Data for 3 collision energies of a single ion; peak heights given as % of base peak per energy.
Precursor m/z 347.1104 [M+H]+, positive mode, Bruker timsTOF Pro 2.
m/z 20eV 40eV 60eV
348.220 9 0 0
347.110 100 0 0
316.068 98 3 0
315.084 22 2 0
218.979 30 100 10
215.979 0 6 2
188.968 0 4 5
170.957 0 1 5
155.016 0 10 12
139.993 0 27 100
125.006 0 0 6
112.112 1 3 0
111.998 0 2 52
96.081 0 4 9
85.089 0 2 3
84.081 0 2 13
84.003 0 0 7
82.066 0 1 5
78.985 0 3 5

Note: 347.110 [C14H23N2O4S2+] is the top peak at low CE, replaced by 139.993 [C6H4O2S+] once the energy is high.
Which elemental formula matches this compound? C14H22N2O4S2
Proposed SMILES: CNCC1CCN(S(=O)(=O)c2c(C)csc2C(=O)OC)CC1
So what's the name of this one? methyl 4-methyl-3-({4-[(methylamino)methyl]piperidin-1-yl}sulfonyl)thiophene-2-carboxylate
